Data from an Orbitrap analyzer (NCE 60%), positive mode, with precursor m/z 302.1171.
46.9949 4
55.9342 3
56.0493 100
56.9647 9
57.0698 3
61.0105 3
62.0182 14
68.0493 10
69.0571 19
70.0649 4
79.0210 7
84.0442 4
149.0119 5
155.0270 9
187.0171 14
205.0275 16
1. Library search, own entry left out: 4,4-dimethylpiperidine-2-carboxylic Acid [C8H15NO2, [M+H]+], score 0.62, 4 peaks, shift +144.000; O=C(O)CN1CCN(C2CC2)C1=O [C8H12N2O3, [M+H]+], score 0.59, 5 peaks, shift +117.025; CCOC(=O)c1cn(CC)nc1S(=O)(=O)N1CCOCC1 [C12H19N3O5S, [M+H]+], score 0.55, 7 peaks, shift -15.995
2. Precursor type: [M+H]+
3. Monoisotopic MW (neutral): 301.1096
4. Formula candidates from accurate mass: C12H19N3O4S (+0.7 ppm), C20H15NO2 (-1.5 ppm), C15H18F3NS (-4.6 ppm); 21 CHNOPSFCl formulas within 5 ppm
5. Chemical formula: C12H19N3O4S
6. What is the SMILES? CCOC(=O)c1c(S(=O)(=O)N2CCCC2)nn(C)c1C
